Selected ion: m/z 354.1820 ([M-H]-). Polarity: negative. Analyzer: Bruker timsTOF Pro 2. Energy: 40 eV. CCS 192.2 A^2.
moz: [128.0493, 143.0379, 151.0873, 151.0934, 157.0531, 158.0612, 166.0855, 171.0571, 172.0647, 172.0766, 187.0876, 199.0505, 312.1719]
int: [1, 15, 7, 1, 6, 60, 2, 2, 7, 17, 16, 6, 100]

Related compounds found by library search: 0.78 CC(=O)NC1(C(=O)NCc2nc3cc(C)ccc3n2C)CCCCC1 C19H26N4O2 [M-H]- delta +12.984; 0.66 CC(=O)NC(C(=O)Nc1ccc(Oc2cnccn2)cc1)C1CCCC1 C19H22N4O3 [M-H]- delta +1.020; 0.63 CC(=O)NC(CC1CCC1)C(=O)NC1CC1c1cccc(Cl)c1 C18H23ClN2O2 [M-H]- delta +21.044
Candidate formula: C20H25N3O3
What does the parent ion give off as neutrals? C2H2O (ketene) to 312.1719
Molecular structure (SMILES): COc1cc(CNC(=O)C(NC(C)=O)C2CCCC2)c2ccccc2n1
